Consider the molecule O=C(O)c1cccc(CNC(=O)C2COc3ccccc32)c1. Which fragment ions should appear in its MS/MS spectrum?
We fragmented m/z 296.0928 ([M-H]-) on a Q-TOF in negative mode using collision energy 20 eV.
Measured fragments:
91.055(5) C7H7-
116.050(4) C8H6N-
119.049(48) C8H7O-
132.045(4) C8H6NO-
147.045(8) C9H7O2-
150.055(14) C8H8NO2-
162.056(8) C9H8NO2-
209.099(4)
222.095(5)
224.108(6) C15H14NO-
252.104(18) C16H14NO2-
296.092(100) C17H14NO4-
Ion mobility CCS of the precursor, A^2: 189.3
